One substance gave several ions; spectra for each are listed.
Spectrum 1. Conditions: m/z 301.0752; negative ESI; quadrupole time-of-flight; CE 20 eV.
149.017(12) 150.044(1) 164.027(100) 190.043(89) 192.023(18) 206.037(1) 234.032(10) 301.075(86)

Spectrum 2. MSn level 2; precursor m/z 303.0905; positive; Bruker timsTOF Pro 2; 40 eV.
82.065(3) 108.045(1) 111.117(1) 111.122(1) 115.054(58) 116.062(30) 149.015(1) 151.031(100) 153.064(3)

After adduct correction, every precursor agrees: 302.0825 from 301.0752 as [M-H]-, 302.0832 from 303.0905 as [M+H]+.
Question: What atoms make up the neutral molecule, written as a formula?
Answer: C16H15ClN2O2
Question: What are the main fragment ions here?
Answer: from the [M+H]+ precursor, 153.064 C7H9N2O2+, 151.031 C9H8Cl+, 116.062 C9H8+, 115.054 C9H7+, 82.065 C5H8N+
Question: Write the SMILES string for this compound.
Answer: O=C(NC1CCc2cc(Cl)ccc21)c1cc(C2CC2)no1
